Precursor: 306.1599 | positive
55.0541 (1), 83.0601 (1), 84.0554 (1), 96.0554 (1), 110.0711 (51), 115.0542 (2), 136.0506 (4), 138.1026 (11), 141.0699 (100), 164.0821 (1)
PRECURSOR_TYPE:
[M+H]+
Monoisotopic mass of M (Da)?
305.1528
Formula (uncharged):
C19H19N3O
Exercise: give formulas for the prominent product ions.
141.0699 C11H9+, 138.1026 C7H12N3+, 110.0711 C5H8N3+
Proposed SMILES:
O=C(Cc1ccc2ccccc2c1)Nc1cc(C2CCC2)[nH]n1
Q: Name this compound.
CDK5 inhibitor 20-223
Instrument:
Orbitrap ID-X
Collision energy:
NCE 60
